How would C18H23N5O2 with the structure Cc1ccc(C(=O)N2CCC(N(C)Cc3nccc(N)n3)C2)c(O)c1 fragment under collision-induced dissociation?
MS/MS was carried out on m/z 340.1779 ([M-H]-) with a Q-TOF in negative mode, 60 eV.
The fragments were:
94.0413 4 C4H4N3-
105.0348 4 C7H5O-
106.0453 5 C7H6O-
107.0488 100
135.0669 4
137.0830 9
150.0562 5
206.1415 23
